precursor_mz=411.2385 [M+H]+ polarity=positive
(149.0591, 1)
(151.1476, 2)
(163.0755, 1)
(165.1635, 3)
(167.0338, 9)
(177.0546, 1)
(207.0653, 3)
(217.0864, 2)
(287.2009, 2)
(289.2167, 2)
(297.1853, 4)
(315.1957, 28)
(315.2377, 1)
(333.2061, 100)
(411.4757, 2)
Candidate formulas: C22H38Cl2F2 (-1.6 ppm), C14H32FN8O3P (-1.7 ppm), C18H30F4N4O2 (+1.8 ppm), C22H34O7 (+1.9 ppm), C17H35ClN4O5 (+4.0 ppm); 33 CHNOPSFCl formulas within 5 ppm. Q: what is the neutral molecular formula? C22H34O7. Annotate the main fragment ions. 333.2061 C20H29O4+, 315.1957 C20H27O3+, 167.0338 C8H7O4+. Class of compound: Fatty Acyls / Fatty alcohols. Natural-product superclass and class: Shikimates and Phenylpropanoids; Phenolic acids (C6-C1). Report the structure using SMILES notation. C(CCCCCC(C)O)CCCC(Cc1cc(O)cc(O)c1C(=O)O)OC(C)=O. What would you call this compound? 2-[(2R,12S)-2-acetyloxy-12-hydroxytridecyl]-4,6-dihydroxybenzoic acid. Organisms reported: Ononis viscosa. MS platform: Orbitrap ID-X. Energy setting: NCE 20.
